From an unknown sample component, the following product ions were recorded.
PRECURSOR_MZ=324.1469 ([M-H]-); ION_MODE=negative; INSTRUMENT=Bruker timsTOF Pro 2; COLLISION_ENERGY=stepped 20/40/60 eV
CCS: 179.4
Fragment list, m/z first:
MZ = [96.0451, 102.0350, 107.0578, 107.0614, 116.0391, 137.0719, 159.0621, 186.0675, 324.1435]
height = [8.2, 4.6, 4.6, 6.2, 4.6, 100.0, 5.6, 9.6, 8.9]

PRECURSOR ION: C17H18N5O2-
FORMULA: C17H19N5O2
SMILES: Cc1n[nH]c(C)c1C1COCCN1C(=O)c1cccc2cn[nH]c12
